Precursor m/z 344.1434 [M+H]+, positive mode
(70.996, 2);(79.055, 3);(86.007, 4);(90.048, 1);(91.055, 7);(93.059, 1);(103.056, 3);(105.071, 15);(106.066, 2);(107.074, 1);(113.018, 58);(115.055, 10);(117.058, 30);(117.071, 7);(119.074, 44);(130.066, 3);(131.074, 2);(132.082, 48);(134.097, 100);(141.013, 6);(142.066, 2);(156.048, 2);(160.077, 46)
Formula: C18H21N3O2S
Rdbe: 10
Smiles: Cc1cccc2c1N(C(=O)Cc1csc(NC(=O)C(C)C)n1)CC2
Instrument: Bruker timsTOF Pro 2
Collision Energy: 60 eV
Ccs: 188.0
